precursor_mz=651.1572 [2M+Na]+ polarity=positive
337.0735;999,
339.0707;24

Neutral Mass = 314.0837
Formula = C15H14N4O2S
Instrument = Bruker timsTOF Pro 2
Collision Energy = 20 eV
Ccs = 240.4
